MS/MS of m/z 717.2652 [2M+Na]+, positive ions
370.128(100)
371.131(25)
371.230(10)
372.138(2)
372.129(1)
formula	C19H17N5O2
fragments	370.128 C19H17N5NaO2+
instrument	Bruker timsTOF Pro 2
collision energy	stepped 20/40/60 eV
ccs	275.1
